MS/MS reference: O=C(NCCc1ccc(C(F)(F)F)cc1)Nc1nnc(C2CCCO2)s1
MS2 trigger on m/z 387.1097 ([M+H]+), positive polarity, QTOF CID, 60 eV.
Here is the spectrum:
[172.0546,0.287] [154.0439,0.255] [C6H8N3S+] [153.0524,0.101] [152.0287,0.194] [142.0442,0.067] [139.0209,0.056] [133.0453,0.134] [C9H6F+] [128.0281,0.040] [C4H6N3S+] [127.9921,0.081] [112.0214,0.144] [102.0123,1.000] [C2H4N3S+] [99.0141,0.074] [85.0111,0.063] [78.0337,0.136] [75.0011,0.097] [71.0491,0.645] [C4H7O+]
